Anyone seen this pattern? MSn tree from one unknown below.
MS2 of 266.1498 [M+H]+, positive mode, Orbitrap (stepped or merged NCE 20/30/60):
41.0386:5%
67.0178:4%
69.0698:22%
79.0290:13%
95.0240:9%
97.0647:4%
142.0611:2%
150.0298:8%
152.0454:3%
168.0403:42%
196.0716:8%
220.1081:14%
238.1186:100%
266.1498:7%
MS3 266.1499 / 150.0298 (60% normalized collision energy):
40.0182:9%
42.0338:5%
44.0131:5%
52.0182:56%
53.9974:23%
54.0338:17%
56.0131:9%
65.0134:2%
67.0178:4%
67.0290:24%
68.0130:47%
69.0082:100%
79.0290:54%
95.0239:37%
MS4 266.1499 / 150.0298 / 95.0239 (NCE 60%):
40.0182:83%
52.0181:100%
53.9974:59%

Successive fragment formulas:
C13H20N3O3+, minus C7H16O gives C6H4N3O2+, minus C2HNO gives C4H3N2O+
Formula	C13H19N3O3
Smiles	CCOC(=O)c1[nH]nc(NC(=O)C(C)C2CC2)c1C
